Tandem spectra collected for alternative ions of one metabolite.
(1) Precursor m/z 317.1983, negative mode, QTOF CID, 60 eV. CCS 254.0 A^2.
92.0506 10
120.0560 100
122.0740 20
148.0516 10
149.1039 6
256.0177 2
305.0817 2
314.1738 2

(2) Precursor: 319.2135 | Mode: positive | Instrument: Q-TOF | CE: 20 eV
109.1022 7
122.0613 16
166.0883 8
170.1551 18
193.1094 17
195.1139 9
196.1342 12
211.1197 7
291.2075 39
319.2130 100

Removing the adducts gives 318.2056 from 317.1983 as [M-H]-, 318.2062 from 319.2135 as [M+H]+.
Anyone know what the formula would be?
C17H26N4O2
List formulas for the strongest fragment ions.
from the [M-H]- precursor, 148.0516 C7H6N3O-; 122.0740 C6H8N3-; 120.0560 C6H6N3-; 92.0506 C6H6N-
Which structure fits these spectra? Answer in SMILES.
O=C(C1CCCc2[nH]nnc21)N1CCOC(C2CCCCC2)C1
